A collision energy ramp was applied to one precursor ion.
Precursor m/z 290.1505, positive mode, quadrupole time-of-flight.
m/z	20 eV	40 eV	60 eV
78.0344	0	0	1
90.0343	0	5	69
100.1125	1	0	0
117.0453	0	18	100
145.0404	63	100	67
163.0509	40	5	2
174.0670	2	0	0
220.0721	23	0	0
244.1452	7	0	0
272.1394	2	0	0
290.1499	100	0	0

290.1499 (C15H20N3O3+) is most intense at low collision energy but is overtaken by 117.0453 (C7H5N2+) at high collision energy.
Adduct	[M+H]+
Fragments	220.0721 C10H10N3O3+; 145.0404 C8H5N2O+; 117.0453 C7H5N2+; 90.0343 C6H4N+
Formula	C15H19N3O3
Smiles	CC(C)(C)CN(CC(=O)O)C(=O)c1cn2ccccc2n1
